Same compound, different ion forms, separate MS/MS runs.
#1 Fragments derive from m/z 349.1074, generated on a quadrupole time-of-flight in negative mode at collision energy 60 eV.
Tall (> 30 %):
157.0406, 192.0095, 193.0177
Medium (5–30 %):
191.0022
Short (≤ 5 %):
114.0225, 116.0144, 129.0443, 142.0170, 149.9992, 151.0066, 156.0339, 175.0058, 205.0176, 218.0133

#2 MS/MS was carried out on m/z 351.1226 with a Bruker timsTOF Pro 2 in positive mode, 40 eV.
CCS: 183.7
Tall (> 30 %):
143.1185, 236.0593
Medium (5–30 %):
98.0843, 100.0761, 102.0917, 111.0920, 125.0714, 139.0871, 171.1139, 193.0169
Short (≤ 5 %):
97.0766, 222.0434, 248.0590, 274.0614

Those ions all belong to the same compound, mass 350.1147 from 349.1074 as [M-H]-; 350.1153 from 351.1226 as [M+H]+.
Formula: C16H19ClN4O3
Fragments: from the [M+H]+ precursor, 236.0593 C11H11ClN3O+, 171.1139 C8H15N2O2+, 143.1185 C7H15N2O+, 125.0714 C6H9N2O+, 111.0920 C6H11N2+
Smiles: COCCN1CCN(Cc2nc3ccc(Cl)cc3c(=O)[nH]2)CC1=O
